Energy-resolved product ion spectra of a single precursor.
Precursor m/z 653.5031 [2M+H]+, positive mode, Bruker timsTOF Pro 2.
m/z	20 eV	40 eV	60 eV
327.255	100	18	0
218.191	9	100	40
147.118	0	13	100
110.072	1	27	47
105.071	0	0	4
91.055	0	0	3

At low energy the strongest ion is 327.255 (C20H31N4+), but at high energy 147.118 (C11H15+) outgrows it.
Question: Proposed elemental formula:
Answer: C20H30N4
Question: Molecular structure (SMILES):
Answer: CC(C)Cc1ccc(CNC(c2nnc3n2CCC3)C(C)C)cc1
